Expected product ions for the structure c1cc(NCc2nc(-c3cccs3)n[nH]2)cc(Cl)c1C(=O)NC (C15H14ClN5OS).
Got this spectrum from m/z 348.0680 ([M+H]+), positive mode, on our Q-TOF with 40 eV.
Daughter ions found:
strong (>30%): 110.006 152.028 [C6H6N3S+] 154.006 [C7H5ClNO+] 164.028 [C7H6N3S+] 166.006 [C8H5ClNO+] 185.048 [C8H10ClN2O+] 317.026 [C14H10ClN4OS+]
medium (5-30%): 109.011 128.027 [C6H7ClN+]
CCS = 185.5
